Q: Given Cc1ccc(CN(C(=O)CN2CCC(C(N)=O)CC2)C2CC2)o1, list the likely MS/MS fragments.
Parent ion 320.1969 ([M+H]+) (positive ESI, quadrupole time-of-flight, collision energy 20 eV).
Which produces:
data = {
    95.050: (100, "C6H7O+"),
    141.103: (39, "C7H13N2O+"),
    209.129: (15, "C11H17N2O2+"),
    224.140: (6, "C11H18N3O2+"),
    226.156: (64, "C11H20N3O2+"),
    303.171: (9, "C17H23N2O3+"),
    320.198: (44, "C17H26N3O3+")
}
Ion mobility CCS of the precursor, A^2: 180.5
